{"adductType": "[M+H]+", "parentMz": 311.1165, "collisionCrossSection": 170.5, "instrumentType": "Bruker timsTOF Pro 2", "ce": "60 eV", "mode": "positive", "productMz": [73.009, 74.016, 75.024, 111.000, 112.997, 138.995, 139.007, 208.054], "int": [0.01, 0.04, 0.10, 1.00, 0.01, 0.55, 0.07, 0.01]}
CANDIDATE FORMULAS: C15H19ClN2O3 (+2.6 ppm), C21H14N2O (-4.5 ppm), C9H19F4N2O3P (+7.4 ppm), C18H15FN2O2 (-8.2 ppm); 46 CHNOPSFCl formulas within 10 ppm
FORMULA: C15H19ClN2O3
SMILES: CC(C(=O)O)N1CCCN(C(=O)c2ccc(Cl)cc2)CC1
